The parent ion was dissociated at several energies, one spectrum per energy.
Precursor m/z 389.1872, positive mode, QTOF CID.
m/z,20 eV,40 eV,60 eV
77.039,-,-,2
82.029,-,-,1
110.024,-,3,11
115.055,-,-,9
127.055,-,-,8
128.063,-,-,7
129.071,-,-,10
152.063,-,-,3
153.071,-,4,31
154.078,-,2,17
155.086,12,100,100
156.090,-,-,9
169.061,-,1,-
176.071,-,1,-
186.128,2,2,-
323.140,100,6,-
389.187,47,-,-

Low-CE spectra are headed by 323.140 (C19H19N2O3+); high-CE spectra are headed by 155.086 (C12H11+).
ADDUCT: [M+H]+
FRAGMENTS: 323.140 C19H19N2O3+, 155.086 C12H11+, 154.078 C12H10+, 153.071 C12H9+, 110.024 C5H4NO2+
FORMULA: C24H24N2O3
SMILES: CN(CCc1cccc2ccccc12)C(=O)CN1C(=O)C2C3C=CC(C3)C2C1=O
